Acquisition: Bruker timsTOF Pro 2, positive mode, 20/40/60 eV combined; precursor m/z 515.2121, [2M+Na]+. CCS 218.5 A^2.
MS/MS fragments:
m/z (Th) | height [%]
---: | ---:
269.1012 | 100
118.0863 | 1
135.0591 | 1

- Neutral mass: 246.1117
- Anyone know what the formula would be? C12H14N4O2
- Write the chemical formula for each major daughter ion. 269.1012 C12H14N4NaO2+
- SMILES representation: c1(C(=O)NCc2cc(C)no2)cc(C2CC2)[nH]n1
